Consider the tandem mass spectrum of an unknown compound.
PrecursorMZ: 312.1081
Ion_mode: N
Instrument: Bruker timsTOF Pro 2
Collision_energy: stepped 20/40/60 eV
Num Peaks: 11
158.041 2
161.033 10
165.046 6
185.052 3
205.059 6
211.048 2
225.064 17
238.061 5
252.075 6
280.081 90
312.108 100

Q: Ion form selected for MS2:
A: [M-H]-
Q: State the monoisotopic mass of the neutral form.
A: 313.1150
Q: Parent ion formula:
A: C13H13F3N5O-
Q: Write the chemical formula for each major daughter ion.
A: 280.081 C12H9F3N5-; 225.064 C11H8F3N2-; 161.033 C6H4F3N2-
Q: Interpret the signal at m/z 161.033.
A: C6H4F3N2-
Q: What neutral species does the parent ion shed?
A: CH4O (methanol) to 280.081
Q: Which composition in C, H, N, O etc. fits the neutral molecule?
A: C13H14F3N5O
Q: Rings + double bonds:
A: 8
Q: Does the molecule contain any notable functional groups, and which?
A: methoxy, aniline nitrogen, pyridine, pyrrolidine, trifluoromethyl
Q: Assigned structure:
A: COC1CN(c2ccc(C(F)(F)F)cn2)CC1c1c[nH]nn1
Q: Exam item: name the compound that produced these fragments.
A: 2-[(3S,4S)-3-methoxy-4-(1H-1,2,3-triazol-4-yl)pyrrolidin-1-yl]-5-(trifluoromethyl)pyridine
